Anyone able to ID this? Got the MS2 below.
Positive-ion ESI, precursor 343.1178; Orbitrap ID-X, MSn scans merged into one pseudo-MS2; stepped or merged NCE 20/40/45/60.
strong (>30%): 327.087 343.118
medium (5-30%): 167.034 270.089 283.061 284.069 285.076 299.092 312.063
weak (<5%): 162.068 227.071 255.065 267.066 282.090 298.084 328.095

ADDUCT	[M+H]+
NEUTRAL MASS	342.1103
FORMULA	C19H18O6
RDBE	11
NP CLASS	Shikimates and Phenylpropanoids / Flavonoids
SMILES	COc1cc(OC)c2c(=O)cc(-c3ccc(OC)c(OC)c3)oc2c1
NAME	5,7,3',4'-Tetramethoxyflavone
